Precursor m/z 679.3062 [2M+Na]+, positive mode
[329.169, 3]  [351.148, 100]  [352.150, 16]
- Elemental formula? C19H21FN2O2
- Annotate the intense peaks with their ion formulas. 351.148 C19H21FN2NaO2+
- Instrument: Bruker timsTOF Pro 2
- Energy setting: 20 eV
- CCS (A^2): 259.2
